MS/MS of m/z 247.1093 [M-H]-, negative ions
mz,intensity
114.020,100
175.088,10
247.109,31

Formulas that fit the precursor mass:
C13H16N2O3 (+2.0 ppm), C11H21O4P (-4.7 ppm), C8H17ClN6O (+5.4 ppm), C12H21ClO3 (-5.4 ppm), C7H17N6O2P (+6.1 ppm); 11 CHNOPSFCl formulas within 10 ppm
Composition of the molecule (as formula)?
C13H16N2O3
SMILES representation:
c12ccccc1CN(C(=O)NCCC(=O)O)CC2
Instrument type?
Bruker timsTOF Pro 2
CE:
20/40/60 eV combined
CCS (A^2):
164.3
